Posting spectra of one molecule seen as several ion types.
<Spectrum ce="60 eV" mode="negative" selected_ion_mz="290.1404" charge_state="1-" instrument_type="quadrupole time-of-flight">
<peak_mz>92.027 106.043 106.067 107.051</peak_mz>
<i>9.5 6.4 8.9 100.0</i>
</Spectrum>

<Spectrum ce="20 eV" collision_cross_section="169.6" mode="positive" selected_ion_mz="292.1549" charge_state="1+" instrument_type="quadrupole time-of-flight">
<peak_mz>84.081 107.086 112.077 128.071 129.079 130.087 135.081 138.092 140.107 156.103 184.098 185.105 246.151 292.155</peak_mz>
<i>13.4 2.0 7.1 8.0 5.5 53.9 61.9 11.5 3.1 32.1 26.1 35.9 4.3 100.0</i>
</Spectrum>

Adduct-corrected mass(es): 291.1477 from 290.1404 as [M-H]-; 291.1476 from 292.1549 as [M+H]+.
1. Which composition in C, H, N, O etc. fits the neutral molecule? C16H21NO4
2. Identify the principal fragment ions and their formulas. from the [M-H]- precursor, 107.051 C7H7O-, 106.067 C7H8N-, 106.043 C7H6O-, 92.027 C6H4O-
3. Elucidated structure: Cc1cccc(OC(C)C(=O)N2CCC(C)(C(=O)O)C2)c1
4. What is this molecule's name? 3-methyl-1-[2-(3-methylphenoxy)propanoyl]pyrrolidine-3-carboxylic acid
